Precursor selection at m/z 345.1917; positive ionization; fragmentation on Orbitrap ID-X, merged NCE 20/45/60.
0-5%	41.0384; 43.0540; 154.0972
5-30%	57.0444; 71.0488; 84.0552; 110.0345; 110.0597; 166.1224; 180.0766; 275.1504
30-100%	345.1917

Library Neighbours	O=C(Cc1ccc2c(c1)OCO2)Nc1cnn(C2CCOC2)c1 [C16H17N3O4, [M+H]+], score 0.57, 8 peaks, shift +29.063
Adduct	[M+H]+
Neutral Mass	344.1848
Formula	C18H24N4O3
Smiles	CCCCOc1ccc(NC(=O)Nc2cnn(C3CCOC3)c2)cc1
